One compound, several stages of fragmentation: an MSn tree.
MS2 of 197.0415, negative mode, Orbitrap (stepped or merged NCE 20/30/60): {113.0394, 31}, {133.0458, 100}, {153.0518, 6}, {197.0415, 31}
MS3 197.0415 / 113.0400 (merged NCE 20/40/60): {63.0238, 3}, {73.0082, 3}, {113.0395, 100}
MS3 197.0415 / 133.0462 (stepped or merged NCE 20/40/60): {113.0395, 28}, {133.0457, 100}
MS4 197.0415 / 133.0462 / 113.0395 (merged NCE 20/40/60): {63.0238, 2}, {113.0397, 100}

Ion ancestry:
C10H7F2O2-, minus CH2F2O2 gives C9H5-
C10H7F2O2-, minus CHFO2 gives C9H6F-, minus FH gives C9H5-
Adduct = [M-H]-
Formula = C10H8F2O2
Smiles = O=C(O)C1CC1c1cccc(F)c1F
